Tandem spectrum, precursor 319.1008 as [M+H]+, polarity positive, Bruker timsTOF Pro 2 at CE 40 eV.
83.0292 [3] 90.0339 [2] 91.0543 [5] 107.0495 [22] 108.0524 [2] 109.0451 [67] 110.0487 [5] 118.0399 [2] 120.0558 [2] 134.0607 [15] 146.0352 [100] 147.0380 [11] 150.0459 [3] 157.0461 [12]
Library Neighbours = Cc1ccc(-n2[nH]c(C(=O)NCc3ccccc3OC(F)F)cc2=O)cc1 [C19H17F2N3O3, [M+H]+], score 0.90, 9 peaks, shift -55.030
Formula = C15H12F2N4O2
Diagnostic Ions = 91.0543 = benzyl/tropylium
Rdbe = 11
Smiles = O=C(NCc1ccccc1OC(F)F)c1cnn2ncccc12
Name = N-{[2-(difluoromethoxy)phenyl]methyl}pyrazolo[1,5-b]pyridazine-3-carboxamide
